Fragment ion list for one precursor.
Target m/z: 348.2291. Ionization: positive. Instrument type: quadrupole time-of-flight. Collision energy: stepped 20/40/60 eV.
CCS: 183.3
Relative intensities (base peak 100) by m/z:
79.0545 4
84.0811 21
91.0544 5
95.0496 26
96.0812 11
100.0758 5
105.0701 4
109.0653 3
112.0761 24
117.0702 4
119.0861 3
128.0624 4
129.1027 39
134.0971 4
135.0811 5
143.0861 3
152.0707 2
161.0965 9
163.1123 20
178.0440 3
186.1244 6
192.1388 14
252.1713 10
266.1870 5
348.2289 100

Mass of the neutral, [M+H]+ basis: 348.2291 - 1.0073 = 347.2218 Da
Formula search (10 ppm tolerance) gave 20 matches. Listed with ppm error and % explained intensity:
C19H29N3O3 +2.7 ppm, 99%
C13H30N7O2P +5.7 ppm, 92%
C12H26FN9O2 +7.1 ppm, 92%
C19H29N3O3 (+2.7 ppm, RDBE 7) gives the best fit to the product ions.
Annotated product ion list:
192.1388 C12H18NO+, loss of C7H12N2O2
163.1123 C11H15O+, loss of C8H15N3O2
129.1027 C6H13N2O+, loss of C13H17NO2
112.0761 C6H10NO+, loss of C13H20N2O2
96.0812 C6H10N+, loss of C13H20N2O3
95.0496 C6H7O+, loss of C13H23N3O2
84.0811 C5H10N+, loss of C14H20N2O3; tetrahydropyridinium (piperidine type)
Substructures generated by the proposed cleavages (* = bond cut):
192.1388 *CN1CCCCCC1c1ccc(C)o1
163.1123 *CCCCCC(*)c1ccc(C)o1
129.1027 *N1CCCC(C(N)=O)C1
96.0812 *C1CCCCCN1*
Solution: 1-{2-[2-(5-methylfuran-2-yl)azepan-1-yl]acetyl}piperidine-3-carboxamide (C19H29N3O3), SMILES Cc1ccc(C2CCCCCN2CC(=O)N2CCCC(C(N)=O)C2)o1.
Can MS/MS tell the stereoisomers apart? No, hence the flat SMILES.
